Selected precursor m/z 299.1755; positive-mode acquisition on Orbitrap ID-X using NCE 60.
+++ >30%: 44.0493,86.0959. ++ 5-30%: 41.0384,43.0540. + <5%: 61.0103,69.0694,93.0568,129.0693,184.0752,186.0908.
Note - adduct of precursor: [M+H]+. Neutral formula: C18H22N2O2. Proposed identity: (2S)-2-amino-4-methyl-N-(4-phenoxyphenyl)pentanamide. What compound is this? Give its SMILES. CC(C)CC(N)C(=O)Nc1ccc(Oc2ccccc2)cc1.
